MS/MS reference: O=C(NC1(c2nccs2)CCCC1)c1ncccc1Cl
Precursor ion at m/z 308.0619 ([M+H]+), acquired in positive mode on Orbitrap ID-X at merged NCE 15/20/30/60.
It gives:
strong (>30%): 86.0055 152.0527
medium (5-30%): 67.0539 124.0212 130.0051 157.0163 308.0621
weak (<5%): 98.0055 150.0368
